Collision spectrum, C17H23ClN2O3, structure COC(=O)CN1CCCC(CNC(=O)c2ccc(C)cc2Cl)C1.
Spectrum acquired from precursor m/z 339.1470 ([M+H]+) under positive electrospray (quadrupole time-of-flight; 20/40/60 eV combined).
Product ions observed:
89.039 6
99.000 3
110.097 3
125.016 31
153.011 100
170.118 5
279.126 16
339.148 69
